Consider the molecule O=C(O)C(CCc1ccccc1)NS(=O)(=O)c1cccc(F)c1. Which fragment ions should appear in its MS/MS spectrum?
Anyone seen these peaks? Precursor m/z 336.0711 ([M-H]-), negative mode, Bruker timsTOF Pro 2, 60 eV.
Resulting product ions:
BIG PEAKS (30-100%): [95.0294	110.0404]
MID-SIZE PEAKS (5-30%): [75.0233	90.0343	111.0245	158.9913	174.0026]
SMALL PEAKS (0-5%): [79.9801]
